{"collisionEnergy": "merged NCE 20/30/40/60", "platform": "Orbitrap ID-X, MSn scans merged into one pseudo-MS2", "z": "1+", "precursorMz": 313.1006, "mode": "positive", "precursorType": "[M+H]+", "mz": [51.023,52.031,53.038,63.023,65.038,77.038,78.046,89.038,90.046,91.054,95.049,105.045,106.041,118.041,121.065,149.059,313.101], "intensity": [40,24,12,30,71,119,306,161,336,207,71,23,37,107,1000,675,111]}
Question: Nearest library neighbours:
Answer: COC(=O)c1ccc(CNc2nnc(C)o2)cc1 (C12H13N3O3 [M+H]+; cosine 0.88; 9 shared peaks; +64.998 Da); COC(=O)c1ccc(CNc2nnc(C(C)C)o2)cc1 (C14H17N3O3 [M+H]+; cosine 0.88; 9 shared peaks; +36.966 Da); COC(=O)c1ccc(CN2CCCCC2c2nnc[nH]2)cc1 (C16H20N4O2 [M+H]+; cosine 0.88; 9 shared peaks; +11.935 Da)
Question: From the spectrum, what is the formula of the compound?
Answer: C17H16N2O2S
Question: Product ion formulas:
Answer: 149.059 C9H9O2+, 121.065 C8H9O+, 118.041 C8H6O+, 91.054 C7H7+, 90.046 C7H6+, 89.038 C7H5+, 78.046 C6H6+, 77.038 C6H5+
Question: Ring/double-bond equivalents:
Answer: 11
Question: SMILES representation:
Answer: c1(C#N)c(C)cc(C)nc1SCc1ccc(C(=O)OC)cc1
